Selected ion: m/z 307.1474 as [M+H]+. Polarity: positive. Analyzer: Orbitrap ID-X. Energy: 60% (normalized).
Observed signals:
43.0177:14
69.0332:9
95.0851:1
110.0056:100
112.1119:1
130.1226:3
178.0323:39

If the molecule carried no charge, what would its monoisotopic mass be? 306.1402
Can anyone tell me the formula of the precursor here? C16H23N2O2S+
Interpreted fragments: 178.0323 C9H8NOS+, 69.0332 C4H5O+, 43.0177 C2H3O+
What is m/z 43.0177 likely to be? C2H3O+
Assign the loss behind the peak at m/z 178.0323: C7H15NO
Molecular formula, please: C16H22N2O2S
Number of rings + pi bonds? 7
Identify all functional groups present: alcohol, tertiary amine, piperidine, thiophene
What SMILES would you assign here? Cc1oc(-c2cccs2)nc1CN1CCCC(CCO)C1
